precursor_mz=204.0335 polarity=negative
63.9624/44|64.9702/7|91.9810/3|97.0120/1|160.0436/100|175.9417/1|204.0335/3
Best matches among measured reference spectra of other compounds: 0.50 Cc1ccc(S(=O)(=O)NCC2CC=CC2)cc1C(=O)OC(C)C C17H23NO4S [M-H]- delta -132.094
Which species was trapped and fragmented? [M-H]-
Possible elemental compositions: C10H8ClN3 (+0.5 ppm), C7H11NO4S (-0.5 ppm), C8H4FN5O (+3.8 ppm), C6H9FN3O2P (-4.2 ppm); 5 CHNOPSFCl formulas within 5 ppm
What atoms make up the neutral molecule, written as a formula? C7H11NO4S
For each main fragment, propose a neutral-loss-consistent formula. 160.0436 C6H10NO2S-, 64.9702 HO2S-, 63.9624 O2S-
Losses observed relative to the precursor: CO2 (carbon dioxide) to 160.0436
In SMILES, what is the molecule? O=C(O)C1C2CCCN(C2)S1(=O)=O
Instrument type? Orbitrap ID-X
Which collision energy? merged NCE 15/20/60
